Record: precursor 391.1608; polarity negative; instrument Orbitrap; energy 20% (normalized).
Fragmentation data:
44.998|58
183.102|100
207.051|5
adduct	[M+HCOO]-
formula	C16H26O8
precursor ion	C17H27O10-
fragments	207.051 C7H11O7-; 183.102 C10H15O3-; 44.998 CHO2-
class	Lipids and lipid-like molecules > Prenol lipids > Terpene glycosides
np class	Terpenoids; Monoterpenoids
groups	ester; alcohol; glycoside
smiles	C(C=C(C)C(=O)OC1OC(CO)C(O)C(O)C1O)CC(C)=CCO
name	[(2S,3R,4S,5S,6R)-3,4,5-trihydroxy-6-(hydroxymethyl)oxan-2-yl] (2E,6E)-8-hydroxy-2,6-dimethylocta-2,6-dienoate
reported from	Radermachera sinica, Penstemon virens
